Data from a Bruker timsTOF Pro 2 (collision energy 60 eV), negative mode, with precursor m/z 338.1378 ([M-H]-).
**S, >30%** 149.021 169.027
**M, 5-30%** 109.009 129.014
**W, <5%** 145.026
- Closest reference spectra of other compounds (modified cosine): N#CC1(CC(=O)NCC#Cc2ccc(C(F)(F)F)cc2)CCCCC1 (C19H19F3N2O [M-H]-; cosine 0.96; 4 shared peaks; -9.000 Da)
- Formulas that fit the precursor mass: C10H22ClF4N5O (+0.5 ppm), C18H20F3NO2 (+1.4 ppm), C13H23F6NS (-1.4 ppm), C15H21N3O6 (+6.0 ppm), C17H22FNO5 (-9.2 ppm); 50 CHNOPSFCl formulas within 10 ppm
- From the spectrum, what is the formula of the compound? C18H20F3NO2
- Assign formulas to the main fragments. 169.027 C9H4F3-, 149.021 C9H3F2-, 129.014 C9H2F-
- RDBE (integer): 8
- Compound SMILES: O=C(CC1CCCCC1O)NCC#Cc1ccc(C(F)(F)F)cc1
